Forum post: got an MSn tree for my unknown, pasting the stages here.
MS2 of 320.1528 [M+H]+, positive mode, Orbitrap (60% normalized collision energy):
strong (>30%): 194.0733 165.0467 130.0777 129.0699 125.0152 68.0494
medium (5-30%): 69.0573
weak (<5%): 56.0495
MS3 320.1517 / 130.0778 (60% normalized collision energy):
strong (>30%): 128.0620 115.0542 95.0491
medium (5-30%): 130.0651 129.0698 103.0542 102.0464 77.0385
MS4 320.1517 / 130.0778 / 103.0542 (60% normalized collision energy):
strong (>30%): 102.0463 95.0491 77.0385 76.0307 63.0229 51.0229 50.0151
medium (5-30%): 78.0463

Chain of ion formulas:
C17H23ClN3O+, minus C7H13ClN3O gives C10H10+, minus C2H3 gives C8H7+
What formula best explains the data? C17H22ClN3O
Report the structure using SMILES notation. CC(C)(C)c1nnc(CN2CCCC2c2ccccc2Cl)o1
